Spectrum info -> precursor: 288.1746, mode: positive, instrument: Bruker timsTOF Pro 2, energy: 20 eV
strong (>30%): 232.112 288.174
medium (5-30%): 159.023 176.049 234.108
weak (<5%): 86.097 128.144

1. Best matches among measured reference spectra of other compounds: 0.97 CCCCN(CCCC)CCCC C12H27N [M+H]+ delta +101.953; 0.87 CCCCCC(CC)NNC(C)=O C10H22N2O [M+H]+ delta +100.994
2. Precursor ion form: [M+H]+
3. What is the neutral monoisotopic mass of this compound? 287.1667
4. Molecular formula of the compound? C13H25N3O2S
5. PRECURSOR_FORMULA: C13H26N3O2S+
6. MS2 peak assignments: 232.112 C9H18N3O2S+, 128.144 C8H18N+, 86.097 C5H12N+
7. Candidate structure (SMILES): CCn1cnc(S(=O)(=O)N(CC(C)C)CC(C)C)c1
8. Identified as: 1-ethyl-N,N-bis(2-methylpropyl)-1H-imidazole-4-sulfonamide
